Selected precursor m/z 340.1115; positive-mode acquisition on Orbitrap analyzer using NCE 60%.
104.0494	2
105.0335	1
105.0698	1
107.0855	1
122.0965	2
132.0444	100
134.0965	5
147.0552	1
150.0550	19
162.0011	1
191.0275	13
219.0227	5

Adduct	[M+H]+
Neutral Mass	339.1041
Formula	C18H17N3O2S
Fragments	191.0275 C9H7N2OS+, 134.0965 C9H12N+, 132.0444 C8H6NO+
Smiles	c1cccc2[nH]c(SCC(=O)Nc3c(C)cccc3C)nc(=O)c12
